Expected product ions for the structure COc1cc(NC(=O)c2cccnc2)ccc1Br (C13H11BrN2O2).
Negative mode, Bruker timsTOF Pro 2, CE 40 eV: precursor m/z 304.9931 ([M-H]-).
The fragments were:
mz,intensity
304.994,6
289.968,9
211.934,62
210.042,3
182.049,25
78.919,100
78.036,2
Ion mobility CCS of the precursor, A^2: 170.1
